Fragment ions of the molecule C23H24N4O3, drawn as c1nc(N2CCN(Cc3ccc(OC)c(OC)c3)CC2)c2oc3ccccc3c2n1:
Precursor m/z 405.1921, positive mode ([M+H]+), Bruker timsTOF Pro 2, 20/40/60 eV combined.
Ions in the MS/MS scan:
**s (>30%)** 151.0762; 405.1932
**m (5-30%)** 137.0604; 170.0481; 171.0558; 198.0672; 199.0744; 212.0826; 225.0797; 226.0966; 253.1092
**w (<5%)** 107.0495; 135.0448; 184.0643; 185.0685; 186.0674; 210.0672; 211.0741; 254.1150; 389.1615
Ion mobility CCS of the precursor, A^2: 204.7
